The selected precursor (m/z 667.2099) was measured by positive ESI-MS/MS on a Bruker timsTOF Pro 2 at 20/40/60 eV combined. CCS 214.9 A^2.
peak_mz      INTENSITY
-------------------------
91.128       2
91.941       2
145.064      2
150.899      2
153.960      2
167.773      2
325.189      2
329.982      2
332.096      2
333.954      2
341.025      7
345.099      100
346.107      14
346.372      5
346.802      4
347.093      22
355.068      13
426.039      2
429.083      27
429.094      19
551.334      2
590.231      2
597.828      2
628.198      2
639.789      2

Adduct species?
[2M+Na]+
State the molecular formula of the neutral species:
C14H18N4O3S
Resolved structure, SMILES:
CC1CN(C(=O)c2c[nH]cc2-c2cnn(C)c2)CCS1(=O)=O
What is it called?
2-methyl-4-[4-(1-methyl-1H-pyrazol-4-yl)-1H-pyrrole-3-carbonyl]-1lambda6-thiomorpholine-1,1-dione
